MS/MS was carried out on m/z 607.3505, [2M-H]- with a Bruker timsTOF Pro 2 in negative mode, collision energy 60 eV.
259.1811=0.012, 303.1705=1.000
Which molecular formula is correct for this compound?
C17H24N2O3
Common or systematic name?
2-[4-(2-methyl-2-phenylpropanoyl)piperazin-1-yl]propanoic acid
Identify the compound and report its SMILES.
C(C)(C(=O)O)N1CCN(C(=O)C(C)(C)c2ccccc2)CC1
